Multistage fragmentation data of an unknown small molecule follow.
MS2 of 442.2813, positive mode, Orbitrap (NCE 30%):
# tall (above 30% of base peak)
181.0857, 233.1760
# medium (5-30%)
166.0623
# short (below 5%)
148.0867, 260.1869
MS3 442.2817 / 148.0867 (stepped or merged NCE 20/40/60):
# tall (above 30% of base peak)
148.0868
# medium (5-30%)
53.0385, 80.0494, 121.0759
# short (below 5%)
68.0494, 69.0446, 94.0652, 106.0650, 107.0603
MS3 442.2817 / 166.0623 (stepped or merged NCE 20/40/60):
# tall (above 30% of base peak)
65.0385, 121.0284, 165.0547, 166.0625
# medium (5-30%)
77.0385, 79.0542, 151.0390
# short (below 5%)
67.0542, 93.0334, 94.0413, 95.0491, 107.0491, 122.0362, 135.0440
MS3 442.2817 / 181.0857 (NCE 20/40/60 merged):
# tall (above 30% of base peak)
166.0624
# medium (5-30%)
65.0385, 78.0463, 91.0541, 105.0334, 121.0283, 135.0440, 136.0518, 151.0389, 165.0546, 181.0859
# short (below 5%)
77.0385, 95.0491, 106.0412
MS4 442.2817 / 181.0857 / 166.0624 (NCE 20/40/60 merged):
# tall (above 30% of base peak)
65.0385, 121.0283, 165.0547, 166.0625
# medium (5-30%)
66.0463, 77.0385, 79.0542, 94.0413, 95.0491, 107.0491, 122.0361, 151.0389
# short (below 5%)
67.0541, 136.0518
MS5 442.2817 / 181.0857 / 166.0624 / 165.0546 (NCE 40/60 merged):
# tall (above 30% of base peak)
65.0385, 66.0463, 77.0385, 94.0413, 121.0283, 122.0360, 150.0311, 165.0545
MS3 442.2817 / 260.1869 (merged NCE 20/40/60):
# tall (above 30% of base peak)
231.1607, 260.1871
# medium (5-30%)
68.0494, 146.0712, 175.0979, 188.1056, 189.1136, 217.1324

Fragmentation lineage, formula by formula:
C24H36N5O3+, minus C16H26N2O3 gives C8H10N3+
C24H36N5O3+, minus C15H26N5 gives C9H10O3+
C24H36N5O3+, minus C14H23N5 gives C10H13O3+, minus CH3 gives C9H10O3+, minus H gives C9H9O3+
C24H36N5O3+, minus C10H14O3 gives C14H22N5+
Q: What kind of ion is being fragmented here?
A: [M+H]+
Q: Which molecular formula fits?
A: C24H35N5O3
Q: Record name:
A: 1-PROPYL-4-{6-[(2,3,4-TRIMETHOXYPHENYL)METHYL]-5H,6H,7H,8H-PYRIDO[4,3-D]PYRIMIDIN-2-YL}PIPERAZINE
Q: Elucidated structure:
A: CCCN1CCN(c2ncc3c(n2)CCN(Cc2ccc(OC)c(OC)c2OC)C3)CC1
